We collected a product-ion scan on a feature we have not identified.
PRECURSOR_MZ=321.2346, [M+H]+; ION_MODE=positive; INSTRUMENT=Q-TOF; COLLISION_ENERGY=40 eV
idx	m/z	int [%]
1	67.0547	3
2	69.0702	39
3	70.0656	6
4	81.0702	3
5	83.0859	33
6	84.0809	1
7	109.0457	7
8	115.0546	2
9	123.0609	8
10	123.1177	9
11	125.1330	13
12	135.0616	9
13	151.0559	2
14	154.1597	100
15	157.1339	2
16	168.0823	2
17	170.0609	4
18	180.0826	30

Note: [M+H]+ assumed; M = 321.2346 - 1.0073 = 320.2273 Da.
The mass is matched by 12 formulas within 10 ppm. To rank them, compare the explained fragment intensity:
C19H29FN2O +2.9 ppm, 99%
C22H28N2 +6.5 ppm, 89%
C12H26F2N8 +7.7 ppm, 88%
C11H28N8O3 -3.5 ppm, 76%
C19H32N2S -4.0 ppm, 76%
With C19H29FN2O, the peak at m/z 135.0616 becomes C9H8F+; with C22H28N2 it stays unassigned.
With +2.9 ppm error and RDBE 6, C19H29FN2O fits the fragments better than the alternatives.
Explained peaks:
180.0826 C10H11FNO+, loss of C9H19N
154.1597 C10H20N+, loss of C9H10FNO
135.0616 C9H8F+, loss of C10H22N2O
125.1330 C9H17+, loss of C10H13FN2O
123.1177 C9H15+, loss of C10H15FN2O
123.0609 C8H8F+, loss of C11H22N2O
109.0457 C7H6F+, loss of C12H24N2O; fluorobenzyl
83.0859 C6H11+, loss of C13H19FN2O
69.0702 C5H9+, loss of C14H21FN2O
Structural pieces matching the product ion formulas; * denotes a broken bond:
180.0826 *CC(Cc1ccc(F)cc1)C(N)=O
154.1597 *CNC1CCC(C(C)C)CC1
135.0616 *CC(*)Cc1ccc(F)cc1
125.1330 *C1CCC(C(C)C)CC1
Solution: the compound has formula C19H29FN2O and SMILES CC(C)C1CCC(NCC(Cc2ccc(F)cc2)C(N)=O)CC1.
